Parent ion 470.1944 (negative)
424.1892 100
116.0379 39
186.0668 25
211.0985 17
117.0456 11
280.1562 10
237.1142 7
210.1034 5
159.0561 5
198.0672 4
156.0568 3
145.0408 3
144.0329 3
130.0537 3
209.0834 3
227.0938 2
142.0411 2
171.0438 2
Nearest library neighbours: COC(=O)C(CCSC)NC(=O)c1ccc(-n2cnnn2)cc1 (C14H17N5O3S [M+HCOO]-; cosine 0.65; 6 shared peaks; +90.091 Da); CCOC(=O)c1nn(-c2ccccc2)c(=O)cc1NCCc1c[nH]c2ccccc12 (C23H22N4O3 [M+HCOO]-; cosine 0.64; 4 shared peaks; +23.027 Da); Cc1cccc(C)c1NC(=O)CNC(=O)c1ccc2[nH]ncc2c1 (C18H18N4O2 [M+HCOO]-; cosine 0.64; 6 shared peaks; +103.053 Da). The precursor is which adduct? [M+HCOO]-. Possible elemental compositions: C24H23N7O (-0.5 ppm), C12H30ClF2N7O5 (-0.7 ppm), C22H32ClNO5 (-1.7 ppm); 57 CHNOPSFCl formulas within 5 ppm. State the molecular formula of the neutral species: C24H23N7O. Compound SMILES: O=C(c1ccc2nc[nH]c2c1)N1CCN(c2nc(-c3ccccn3)nc3c2CCC3)CC1. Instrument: Orbitrap ID-X, MSn scans merged into one pseudo-MS2. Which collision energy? NCE 15/20/40/60 merged.
